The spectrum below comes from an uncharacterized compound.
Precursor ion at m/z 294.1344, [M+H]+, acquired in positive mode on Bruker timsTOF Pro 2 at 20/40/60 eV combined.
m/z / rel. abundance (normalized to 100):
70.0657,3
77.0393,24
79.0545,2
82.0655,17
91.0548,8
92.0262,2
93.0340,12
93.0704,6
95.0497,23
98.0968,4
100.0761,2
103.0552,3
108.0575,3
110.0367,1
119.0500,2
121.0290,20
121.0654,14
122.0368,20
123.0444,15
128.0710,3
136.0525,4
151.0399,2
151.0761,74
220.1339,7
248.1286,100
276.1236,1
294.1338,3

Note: [M+H]+ assumed; M = 294.1344 - 1.0073 = 293.1271 Da.
Against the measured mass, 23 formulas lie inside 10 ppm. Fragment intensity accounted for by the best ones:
C15H19NO5 +2.7 ppm, 99%
C13H21F2NO2S +3.5 ppm, 91%
C13H16FN5O2 -5.7 ppm, 98%
C9H20N5O4P +6.3 ppm, 94%
C10H17F2N5O3 -9.6 ppm, 93%
Result: C15H19NO5 explains the most MS/MS signal at +2.7 ppm, RDBE 7.
Assign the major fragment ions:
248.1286 C14H18NO3+, loss of formic acid (or H2O + CO) (CH2O2)
151.0761 C9H11O2+, loss of C6H9NO3
123.0444 C7H7O2+, loss of C8H13NO3
122.0368 C7H6O2+, loss of C8H14NO3
121.0654 C8H9O+, loss of C7H11NO4
121.0290 C7H5O2+, loss of C8H15NO3
95.0497 C6H7O+, loss of C9H13NO4
82.0655 C5H8N+, loss of C10H12O5
77.0393 C6H5+, loss of C9H15NO5; phenyl
Fragment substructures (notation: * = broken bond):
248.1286 *C1(NC(=O)COc2ccccc2OCC)CCC1
151.0761 *COc1ccccc1OCC
121.0654 *c1ccccc1OCC
77.0393 *c1ccccc1*
Structure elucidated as CCOc1ccccc1OCC(=O)NC1(C(=O)O)CCC1; its formula is C15H19NO5.
